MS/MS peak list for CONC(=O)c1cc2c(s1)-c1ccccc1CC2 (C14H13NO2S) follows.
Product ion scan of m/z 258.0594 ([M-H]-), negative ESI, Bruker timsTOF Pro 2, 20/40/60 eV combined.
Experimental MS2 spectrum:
strong (>30%): 185.043 258.060
medium (5-30%): 243.035 226.032 198.039
weak (<5%): 166.067 183.030
Collision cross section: 164.4
